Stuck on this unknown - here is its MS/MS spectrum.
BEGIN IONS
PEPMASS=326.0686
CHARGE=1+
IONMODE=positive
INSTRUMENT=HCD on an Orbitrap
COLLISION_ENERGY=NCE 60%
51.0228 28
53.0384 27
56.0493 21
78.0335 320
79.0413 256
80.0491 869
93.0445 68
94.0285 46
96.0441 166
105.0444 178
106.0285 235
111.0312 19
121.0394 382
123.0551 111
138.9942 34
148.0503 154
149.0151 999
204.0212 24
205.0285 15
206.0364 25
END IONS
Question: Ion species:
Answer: [M+H]+
Question: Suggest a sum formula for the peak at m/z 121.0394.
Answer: C6H5N2O+
Question: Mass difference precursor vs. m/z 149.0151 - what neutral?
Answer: C8H7N3O2
Question: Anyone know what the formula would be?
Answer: C17H12ClN3O2
Question: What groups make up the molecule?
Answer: amide; benzene ring; pyridine; furan; aryl chloride
Question: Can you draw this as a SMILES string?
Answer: O=C(NN=Cc1ccc(-c2ccc(Cl)cc2)o1)c1cccnc1
